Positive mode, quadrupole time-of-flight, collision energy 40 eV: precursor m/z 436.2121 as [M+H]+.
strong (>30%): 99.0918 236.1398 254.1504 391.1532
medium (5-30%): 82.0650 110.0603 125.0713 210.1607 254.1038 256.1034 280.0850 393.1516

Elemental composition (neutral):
C21H30ClN5O3
Proper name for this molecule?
4-(4-{[(4-chlorophenyl)carbamoyl]methyl}piperazine-1-carbonyl)-N,N-dimethylpiperidine-1-carboxamide
Tentative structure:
C(=O)(N(C)C)N1CCC(C(=O)N2CCN(CC(=O)Nc3ccc(Cl)cc3)CC2)CC1
